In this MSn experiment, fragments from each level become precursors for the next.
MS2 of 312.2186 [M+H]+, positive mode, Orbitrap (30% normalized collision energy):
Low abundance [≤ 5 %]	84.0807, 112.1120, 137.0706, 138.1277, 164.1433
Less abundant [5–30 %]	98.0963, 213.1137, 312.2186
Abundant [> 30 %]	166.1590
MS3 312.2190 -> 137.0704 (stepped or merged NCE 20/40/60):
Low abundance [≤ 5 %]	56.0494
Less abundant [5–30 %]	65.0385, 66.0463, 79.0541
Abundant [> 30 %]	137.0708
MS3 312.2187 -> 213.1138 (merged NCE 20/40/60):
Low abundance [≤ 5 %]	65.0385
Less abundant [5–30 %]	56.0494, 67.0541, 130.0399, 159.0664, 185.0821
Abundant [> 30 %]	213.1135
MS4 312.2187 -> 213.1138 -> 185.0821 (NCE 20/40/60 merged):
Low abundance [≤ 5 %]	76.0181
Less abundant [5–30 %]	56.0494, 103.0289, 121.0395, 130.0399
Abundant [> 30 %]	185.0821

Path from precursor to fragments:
C18H26N5+ -(C6H13N)-> C12H13N4+ -(C2H4)-> C10H9N4+
Q: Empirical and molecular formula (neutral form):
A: C18H25N5
Q: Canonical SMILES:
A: c1cc2c(NC3CCN(CC4CCCC4)CC3)ncnc2cn1
